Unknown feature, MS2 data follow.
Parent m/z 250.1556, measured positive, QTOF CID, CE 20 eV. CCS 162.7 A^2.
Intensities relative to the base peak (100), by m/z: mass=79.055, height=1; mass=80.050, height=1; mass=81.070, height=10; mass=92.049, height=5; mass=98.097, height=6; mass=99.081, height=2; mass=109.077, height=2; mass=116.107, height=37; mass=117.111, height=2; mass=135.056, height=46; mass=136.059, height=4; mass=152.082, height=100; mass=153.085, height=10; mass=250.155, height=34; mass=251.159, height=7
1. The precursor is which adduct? [M+H]+
2. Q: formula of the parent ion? C13H20N3O2+
3. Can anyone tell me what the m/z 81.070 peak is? C6H9+
4. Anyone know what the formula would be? C13H19N3O2
5. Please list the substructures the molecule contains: alcohol; urea; pyridine
6. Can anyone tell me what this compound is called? 3-[1-(hydroxymethyl)cyclopentyl]-1-[(pyridin-3-yl)methyl]urea
7. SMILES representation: O=C(NCc1cccnc1)NC1(CO)CCCC1
